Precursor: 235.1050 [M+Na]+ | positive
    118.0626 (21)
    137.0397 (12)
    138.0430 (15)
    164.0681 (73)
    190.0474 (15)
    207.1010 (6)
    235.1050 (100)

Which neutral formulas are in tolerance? C8H18F2N2S (-0.5 ppm), C10H16N2O3 (-1.5 ppm), C5H17ClN6O (+2.6 ppm). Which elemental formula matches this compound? C10H16N2O3. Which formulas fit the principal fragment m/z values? 190.0474 C8H9NNaO3+; 164.0681 C7H11NNaO2+; 138.0430 C6H6N2O2+; 118.0626 C6H9NNa+. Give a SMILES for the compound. CCNC(=O)N1C2CCC(C2)C1C(=O)O. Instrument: Orbitrap ID-X. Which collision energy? 20% (normalized).
